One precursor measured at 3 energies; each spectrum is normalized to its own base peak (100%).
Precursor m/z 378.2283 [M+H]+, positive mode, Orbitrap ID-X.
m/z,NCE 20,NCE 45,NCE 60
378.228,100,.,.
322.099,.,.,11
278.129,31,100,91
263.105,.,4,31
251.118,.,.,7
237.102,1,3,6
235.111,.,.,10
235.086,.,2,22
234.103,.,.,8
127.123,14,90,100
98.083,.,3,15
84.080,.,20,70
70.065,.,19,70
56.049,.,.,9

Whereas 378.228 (C22H28N5O+) is the most intense fragment under gentle conditions, 127.123 (C7H15N2+) prevails under harsh ones.
Based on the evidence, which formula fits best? C22H27N5O. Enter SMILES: COc1ccc(-c2nc(NCCN3CCN(C)CC3)c3ccccc3n2)cc1.
